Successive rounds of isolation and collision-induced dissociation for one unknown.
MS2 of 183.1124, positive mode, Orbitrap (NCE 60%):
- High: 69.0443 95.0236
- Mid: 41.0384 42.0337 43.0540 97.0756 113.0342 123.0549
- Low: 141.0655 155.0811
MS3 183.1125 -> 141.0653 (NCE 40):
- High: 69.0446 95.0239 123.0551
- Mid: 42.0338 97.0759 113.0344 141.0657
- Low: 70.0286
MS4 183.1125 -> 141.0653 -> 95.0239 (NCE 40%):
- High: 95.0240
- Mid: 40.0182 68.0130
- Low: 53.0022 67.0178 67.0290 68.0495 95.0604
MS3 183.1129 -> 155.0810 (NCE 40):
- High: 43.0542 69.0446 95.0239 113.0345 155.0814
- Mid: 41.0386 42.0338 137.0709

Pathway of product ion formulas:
C9H15N2O2+ -(C3H6)-> C6H9N2O2+ -(C2H6O)-> C4H3N2O+
C9H15N2O2+ -(C2H4)-> C7H11N2O2+
Note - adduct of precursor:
[M+H]+
Identify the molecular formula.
C9H14N2O2
Identify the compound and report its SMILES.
n1(CC)cc(C(=O)O)c(C(C)C)n1
